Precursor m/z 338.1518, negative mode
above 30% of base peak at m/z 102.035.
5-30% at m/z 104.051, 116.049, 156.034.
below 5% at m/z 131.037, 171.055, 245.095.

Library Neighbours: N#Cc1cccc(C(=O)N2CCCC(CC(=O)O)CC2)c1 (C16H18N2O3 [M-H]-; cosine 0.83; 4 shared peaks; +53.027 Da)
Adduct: [M+HCOO]-
Formula: C18H19N3O
Smiles: CC(NC(=O)NC(C)c1ccc(C#N)cc1)c1ccccc1
Instrument: Bruker timsTOF Pro 2
Collision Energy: 40 eV
Ccs: 187.6
